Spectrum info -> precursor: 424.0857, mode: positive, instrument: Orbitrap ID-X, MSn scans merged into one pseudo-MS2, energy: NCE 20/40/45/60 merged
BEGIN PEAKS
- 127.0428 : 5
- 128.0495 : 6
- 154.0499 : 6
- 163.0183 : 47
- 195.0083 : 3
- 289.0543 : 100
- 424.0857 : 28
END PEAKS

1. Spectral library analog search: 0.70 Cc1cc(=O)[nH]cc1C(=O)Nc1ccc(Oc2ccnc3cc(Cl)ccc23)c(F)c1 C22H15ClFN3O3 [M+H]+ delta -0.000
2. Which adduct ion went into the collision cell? [M+H]+
3. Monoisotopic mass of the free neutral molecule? 423.0786
4. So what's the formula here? C22H15ClFN3O3
5. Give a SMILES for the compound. Fc1cc(NC(=O)c2ccc(C)[nH]c2=O)ccc1Oc1ccnc2cc(Cl)ccc12
6. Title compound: N-{4-[(7-chloroquinolin-4-yl)oxy]-3-fluorophenyl}-6-methyl-2-oxo-1,2-dihydropyridine-3-carboxamide
